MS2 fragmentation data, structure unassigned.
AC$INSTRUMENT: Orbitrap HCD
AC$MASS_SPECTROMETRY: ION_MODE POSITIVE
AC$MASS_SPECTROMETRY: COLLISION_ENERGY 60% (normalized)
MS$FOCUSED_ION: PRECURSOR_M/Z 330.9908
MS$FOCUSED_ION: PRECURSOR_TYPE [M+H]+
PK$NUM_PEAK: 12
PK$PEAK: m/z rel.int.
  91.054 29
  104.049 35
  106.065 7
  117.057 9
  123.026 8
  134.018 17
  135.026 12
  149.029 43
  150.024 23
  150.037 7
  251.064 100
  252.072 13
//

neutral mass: 329.9826
fragments: 252.072 C15H12N2S+, 251.064 C15H11N2S+
formula: C15H11BrN2S
smiles: Brc1ccc(Nc2nc(-c3ccccc3)cs2)cc1
